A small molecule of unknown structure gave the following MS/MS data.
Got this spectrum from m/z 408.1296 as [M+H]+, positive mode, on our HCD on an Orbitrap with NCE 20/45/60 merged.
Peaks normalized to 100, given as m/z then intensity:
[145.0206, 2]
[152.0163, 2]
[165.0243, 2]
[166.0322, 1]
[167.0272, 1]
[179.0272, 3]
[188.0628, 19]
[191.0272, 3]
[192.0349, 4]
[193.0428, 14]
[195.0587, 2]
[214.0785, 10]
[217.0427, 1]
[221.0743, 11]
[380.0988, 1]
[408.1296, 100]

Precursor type [M+H]+; M(neutral) = 408.1296 - 1.0073 = 407.1223 Da.
Accurate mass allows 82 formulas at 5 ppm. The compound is C18H19F2N5O2S (-1.1 ppm, 11 rings plus double bonds).
Given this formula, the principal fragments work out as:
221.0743 C11H13N2OS+, loss of C7H7F2N3O
214.0785 C9H10F2N3O+, loss of C9H10N2OS
193.0428 C9H9N2OS+, loss of C9H11F2N3O
191.0272 C9H7N2OS+, loss of C9H13F2N3O
188.0628 C7H8F2N3O+, loss of C11H12N2OS
Formula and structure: C18H19F2N5O2S; CCOc1cccc2sc(N3CCN(c4nc(C(F)F)cc(=O)[nH]4)CC3)nc12
